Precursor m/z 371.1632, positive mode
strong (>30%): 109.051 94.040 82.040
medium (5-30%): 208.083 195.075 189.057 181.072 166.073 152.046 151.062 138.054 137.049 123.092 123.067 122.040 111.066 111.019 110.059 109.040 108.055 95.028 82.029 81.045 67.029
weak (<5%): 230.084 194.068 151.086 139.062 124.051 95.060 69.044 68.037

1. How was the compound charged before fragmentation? [M+H]+
2. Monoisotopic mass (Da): 370.1554
3. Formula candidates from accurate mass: C18H19FN6O2 (+1.5 ppm), C16H24FN4O3P (-2.9 ppm), C20H25F3OS (-5.1 ppm), C19H28FO2PS (+7.4 ppm), C16H27N4O2PS (-8.9 ppm); 85 CHNOPSFCl formulas within 10 ppm
4. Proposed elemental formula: C18H19FN6O2
5. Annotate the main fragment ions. 95.028 C6H4F+
6. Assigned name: 9-butyl-3-(4-fluorophenyl)-5,7-dimethyl-5H,6H,7H,8H,9H-[1,2,4]triazolo[3,4-h]purine-6,8-dione
7. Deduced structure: CCCCn1c2c(=O)n(C)c(=O)n(C)c2n2c(-c3ccc(F)cc3)nnc12
8. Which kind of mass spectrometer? Bruker timsTOF Pro 2
9. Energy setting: 60 eV
10. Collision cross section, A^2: 186.4
